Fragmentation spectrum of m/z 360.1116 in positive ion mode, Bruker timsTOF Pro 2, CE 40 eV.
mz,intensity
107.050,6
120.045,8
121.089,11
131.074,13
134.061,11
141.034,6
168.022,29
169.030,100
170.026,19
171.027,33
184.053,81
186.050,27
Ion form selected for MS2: [M+H]+
Q: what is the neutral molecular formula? C18H18ClN3O3
Which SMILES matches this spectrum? COc1cc(Cl)c(C)cc1NCc1nc(-c2ccccc2OC)no1
